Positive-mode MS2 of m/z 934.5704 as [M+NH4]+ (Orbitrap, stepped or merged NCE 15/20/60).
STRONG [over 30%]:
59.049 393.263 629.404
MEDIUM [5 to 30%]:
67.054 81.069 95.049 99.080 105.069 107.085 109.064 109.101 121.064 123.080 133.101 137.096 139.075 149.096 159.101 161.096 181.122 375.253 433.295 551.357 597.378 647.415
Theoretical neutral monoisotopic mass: 916.5396
What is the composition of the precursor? C47H84NO17+
Annotate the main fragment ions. 393.263 C23H37O5+, 109.101 C8H13+, 59.049 C3H7O+
Formula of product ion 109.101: C8H13+
Neutral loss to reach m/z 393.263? C24H47NO12
Give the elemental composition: C47H80O17
Anyone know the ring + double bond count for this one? 8
Q: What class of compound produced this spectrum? Organooxygen compounds
Predicted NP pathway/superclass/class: Polyketides > Polyethers
What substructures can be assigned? carboxylic acid; alcohol; methoxy
SMILES: COC1CC(OC2CC(C3OC(C)(O)C(C)CC3C)OC2C2(C)CCC(C3(C)CCC4(CC(O)C(C)C(C(C)C5OC(O)(CC(=O)O)C(C)C(OC)C5OC)O4)O3)O2)OC(C)C1OC
Compound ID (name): Maduramicin
